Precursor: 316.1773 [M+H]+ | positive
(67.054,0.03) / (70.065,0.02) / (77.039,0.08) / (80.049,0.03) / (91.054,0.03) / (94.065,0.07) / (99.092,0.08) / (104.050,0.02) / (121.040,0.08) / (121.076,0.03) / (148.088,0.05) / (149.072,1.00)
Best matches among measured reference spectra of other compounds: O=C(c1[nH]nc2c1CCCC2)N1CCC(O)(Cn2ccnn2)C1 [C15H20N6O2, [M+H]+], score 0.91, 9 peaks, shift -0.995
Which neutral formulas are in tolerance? C16H21N5O2 (+1.6 ppm), C14H26N3O3P (-3.7 ppm), C10H23F2N5O4 (-5.7 ppm), C13H25N5O2S (-9.1 ppm); 24 CHNOPSFCl formulas within 10 ppm
Neutral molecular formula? C16H21N5O2
Q: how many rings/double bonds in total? 9
Best-matching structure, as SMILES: O=C(c1[nH]nc2c1CCCC2)N1CCN(Cc2ccon2)CC1
MS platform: Bruker timsTOF Pro 2
Energy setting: 60 eV
CCS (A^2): 179.9
